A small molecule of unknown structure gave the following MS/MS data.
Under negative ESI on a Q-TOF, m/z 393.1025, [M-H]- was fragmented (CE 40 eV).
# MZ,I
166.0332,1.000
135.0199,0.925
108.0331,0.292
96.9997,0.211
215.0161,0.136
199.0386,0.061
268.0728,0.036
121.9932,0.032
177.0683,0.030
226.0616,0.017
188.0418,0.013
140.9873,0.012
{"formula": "C20H18N4O3S", "groups": "amide; pyridine; thiophene", "smiles": "O=C(Nc1ncccc1OCc1ccncc1)c1ccc(NC(=O)C2CC2)s1"}
